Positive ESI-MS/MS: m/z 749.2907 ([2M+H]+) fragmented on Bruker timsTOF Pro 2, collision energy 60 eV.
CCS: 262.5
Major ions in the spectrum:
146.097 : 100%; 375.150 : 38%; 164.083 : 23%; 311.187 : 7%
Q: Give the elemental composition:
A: C18H22N4O3S
Q: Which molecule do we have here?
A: 3-methyl-7-[(1-methyl-1,2,3,4-tetrahydroquinolin-7-yl)sulfonyl]-3H,4H,5H,6H,7H,8H-pyrido[3,4-d]pyrimidin-4-one
Q: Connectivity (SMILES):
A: CN1CCCc2ccc(S(=O)(=O)N3CCc4c(ncn(C)c4=O)C3)cc21
